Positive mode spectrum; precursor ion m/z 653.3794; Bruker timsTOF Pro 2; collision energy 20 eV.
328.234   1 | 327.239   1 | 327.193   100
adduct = [2M+H]+
formula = C17H22N6O
precursor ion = C34H45N12O2+
fragments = 327.193 C17H23N6O+
